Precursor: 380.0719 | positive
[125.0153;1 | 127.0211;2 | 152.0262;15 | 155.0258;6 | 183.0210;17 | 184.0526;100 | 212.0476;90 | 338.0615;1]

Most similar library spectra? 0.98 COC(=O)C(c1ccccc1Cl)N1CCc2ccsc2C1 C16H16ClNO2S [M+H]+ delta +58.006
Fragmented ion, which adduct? [M+H]+
Calc. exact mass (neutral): 379.0645
Possible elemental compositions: C18H18ClNO4S (+0.3 ppm), C10H20Cl2FN5O3S (-0.4 ppm), C19H13F4NOS (-2.0 ppm), C11H15ClF5N5S (-2.8 ppm); 73 CHNOPSFCl formulas within 5 ppm
Formula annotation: C18H18ClNO4S
Q: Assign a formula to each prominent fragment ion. 212.0476 C10H11ClNO2+; 184.0526 C9H11ClNO+; 183.0210 C9H8ClO2+
Compound: vicagrel
Structure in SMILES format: COC(=O)C(c1ccccc1Cl)N1CCc2sc(OC(C)=O)cc2C1
Instrument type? Orbitrap ID-X
CE: NCE 30%
